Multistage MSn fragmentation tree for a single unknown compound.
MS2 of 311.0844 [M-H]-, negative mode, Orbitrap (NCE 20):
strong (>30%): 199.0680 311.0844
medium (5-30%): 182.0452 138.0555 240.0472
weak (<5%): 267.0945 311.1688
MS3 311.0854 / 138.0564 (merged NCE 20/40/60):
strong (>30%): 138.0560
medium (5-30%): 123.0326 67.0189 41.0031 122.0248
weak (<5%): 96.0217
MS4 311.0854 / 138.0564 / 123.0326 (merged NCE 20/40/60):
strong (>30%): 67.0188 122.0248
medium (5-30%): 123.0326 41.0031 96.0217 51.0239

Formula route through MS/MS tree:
C14H13F2N2O4-, minus C7H5F2NO2 gives C7H8NO2-, minus CH3 gives C6H5NO2-
Proposed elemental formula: C14H14F2N2O4. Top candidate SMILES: CN(CC(=O)Nc1cc(F)cc(F)c1)C(=O)C1CC1C(=O)O.
